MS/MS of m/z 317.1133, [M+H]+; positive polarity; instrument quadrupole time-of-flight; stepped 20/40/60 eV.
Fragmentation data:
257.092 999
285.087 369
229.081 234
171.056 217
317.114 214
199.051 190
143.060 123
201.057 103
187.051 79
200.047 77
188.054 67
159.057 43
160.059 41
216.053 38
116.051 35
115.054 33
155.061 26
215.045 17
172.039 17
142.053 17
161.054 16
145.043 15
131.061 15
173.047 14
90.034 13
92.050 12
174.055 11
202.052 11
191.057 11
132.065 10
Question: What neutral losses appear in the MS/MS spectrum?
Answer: CH4O (methanol) to 285.087
Question: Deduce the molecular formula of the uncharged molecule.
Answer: C16H16N2O5
Question: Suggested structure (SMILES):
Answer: COC(=O)Cn1nc(-c2ccc3c(c2)OCCCO3)ccc1=O
